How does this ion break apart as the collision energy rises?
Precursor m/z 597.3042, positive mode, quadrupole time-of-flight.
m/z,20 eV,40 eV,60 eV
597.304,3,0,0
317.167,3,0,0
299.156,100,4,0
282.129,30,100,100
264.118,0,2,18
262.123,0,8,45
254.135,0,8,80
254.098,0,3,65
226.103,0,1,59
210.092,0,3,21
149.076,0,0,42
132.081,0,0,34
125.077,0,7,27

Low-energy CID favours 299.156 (C18H20FN2O+), whereas high-energy CID favours 282.129 (C18H17FNO+).
Q: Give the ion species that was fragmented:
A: [2M+H]+
Q: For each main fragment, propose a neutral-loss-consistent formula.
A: 299.156 C18H20FN2O+; 282.129 C18H17FNO+; 264.118 C18H15FN+; 262.123 C18H16NO+; 254.098 C16H13FNO+; 226.103 C15H13FN+; 149.076 C10H10F+
Q: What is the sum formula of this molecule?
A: C18H19FN2O
Q: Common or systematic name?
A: N-[3-(aminomethyl)phenyl]-1-(4-fluorophenyl)cyclobutane-1-carboxamide
Q: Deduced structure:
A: NCc1cccc(NC(=O)C2(c3ccc(F)cc3)CCC2)c1
